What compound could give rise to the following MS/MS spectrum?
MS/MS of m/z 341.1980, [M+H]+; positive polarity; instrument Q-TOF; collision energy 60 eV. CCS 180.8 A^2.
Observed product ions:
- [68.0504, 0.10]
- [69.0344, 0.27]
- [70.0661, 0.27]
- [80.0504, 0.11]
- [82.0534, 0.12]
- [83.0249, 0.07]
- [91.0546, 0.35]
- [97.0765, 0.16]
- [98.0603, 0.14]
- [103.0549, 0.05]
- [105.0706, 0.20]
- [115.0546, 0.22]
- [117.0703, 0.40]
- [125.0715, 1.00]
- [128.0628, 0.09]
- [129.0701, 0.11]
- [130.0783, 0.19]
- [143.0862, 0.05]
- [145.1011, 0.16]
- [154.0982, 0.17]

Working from [M+H]+: M = 341.1980 - 1.0073 = 340.1907 Da.
Accurate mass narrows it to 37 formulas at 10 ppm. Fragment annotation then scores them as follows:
C16H25FN4O3 -1.0 ppm, 100%
C19H24N4O2 +2.3 ppm, 100%
C12H21FN10O +6.9 ppm, 100%
Result: C19H24N4O2 (+2.3 ppm, RDBE 10). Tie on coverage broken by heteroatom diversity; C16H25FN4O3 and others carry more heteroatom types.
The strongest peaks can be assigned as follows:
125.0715 C6H9N2O+, loss of C13H16N2O
117.0703 C9H9+, loss of C10H16N4O2
91.0546 C7H7+, loss of C12H18N4O2; benzyl/tropylium
70.0661 C4H8N+, loss of C15H17N3O2; pyrrolinium (proline/pyrrolidine immonium)
69.0344 C4H5O+, loss of C15H20N4O
Suggested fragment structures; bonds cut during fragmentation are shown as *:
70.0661 *C1CCN(*)C1
Candidate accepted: Cc1noc(C2CCN(C(=O)NC3CCc4ccccc4CC3)C2)n1, C19H24N4O2.
